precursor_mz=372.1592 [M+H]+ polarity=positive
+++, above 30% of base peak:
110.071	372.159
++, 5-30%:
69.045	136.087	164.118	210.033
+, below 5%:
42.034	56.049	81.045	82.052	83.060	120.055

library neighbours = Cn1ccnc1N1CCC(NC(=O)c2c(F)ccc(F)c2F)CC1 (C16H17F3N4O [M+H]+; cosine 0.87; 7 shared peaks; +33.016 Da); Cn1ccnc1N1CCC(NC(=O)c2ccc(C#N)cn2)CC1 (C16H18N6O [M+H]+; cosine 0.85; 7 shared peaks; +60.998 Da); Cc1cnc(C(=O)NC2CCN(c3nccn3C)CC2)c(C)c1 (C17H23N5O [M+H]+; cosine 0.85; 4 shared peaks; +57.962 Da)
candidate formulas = C11H23ClF5N5O (+2.1 ppm), C17H21N7OS (-2.4 ppm), C17H18FN7O2 (+3.6 ppm), C15H30ClNO5S (-3.8 ppm); 39 CHNOPSFCl formulas within 5 ppm
formula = C17H21N7OS
precursor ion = C17H22N7OS+
smiles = Cn1cc(-c2nc(C(=O)NC3CCN(c4nccn4C)CC3)cs2)cn1
instrument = Orbitrap ID-X, MSn scans merged into one pseudo-MS2
collision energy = stepped or merged NCE 20/40/45/60
